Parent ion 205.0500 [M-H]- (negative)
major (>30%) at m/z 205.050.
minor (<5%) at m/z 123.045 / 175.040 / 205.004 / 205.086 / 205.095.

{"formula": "C11H10O4", "instrument": "Orbitrap ID-X", "collision_energy": "NCE 20%"}
